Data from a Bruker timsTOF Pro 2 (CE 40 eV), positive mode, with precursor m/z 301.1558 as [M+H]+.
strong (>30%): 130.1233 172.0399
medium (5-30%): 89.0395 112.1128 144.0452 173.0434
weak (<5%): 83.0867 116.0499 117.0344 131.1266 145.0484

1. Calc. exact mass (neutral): 300.1474
2. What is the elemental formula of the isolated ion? C17H21N2O3+
3. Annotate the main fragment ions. 172.0399 C10H6NO2+, 144.0452 C9H6NO+, 130.1233 C7H16NO+, 112.1128 C7H14N+
4. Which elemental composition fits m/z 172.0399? C10H6NO2+
5. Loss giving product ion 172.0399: C7H15NO
6. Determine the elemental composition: C17H20N2O3
7. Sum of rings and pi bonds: 9
8. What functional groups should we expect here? amide; alcohol; benzene ring; pyridine; piperidine
9. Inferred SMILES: c1ccc2c(=O)[nH]cc(C(=O)N3CCC(C)C(CO)C3)c2c1
